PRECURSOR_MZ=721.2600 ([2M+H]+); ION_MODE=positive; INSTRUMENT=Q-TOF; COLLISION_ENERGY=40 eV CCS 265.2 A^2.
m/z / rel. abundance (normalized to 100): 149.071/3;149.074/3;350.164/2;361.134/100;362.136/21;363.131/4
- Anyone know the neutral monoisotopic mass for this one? 360.1256
- Proposed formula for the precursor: C34H41N8O6S2+
- Which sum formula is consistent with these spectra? C17H20N4O3S
- IHD? 10
- Functional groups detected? carboxylic acid, amide, piperidine, pyrazole, thiazole
- Can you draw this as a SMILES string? O=C(O)c1cnc(C2CCN(C(=O)c3n[nH]c4c3CCCC4)CC2)s1
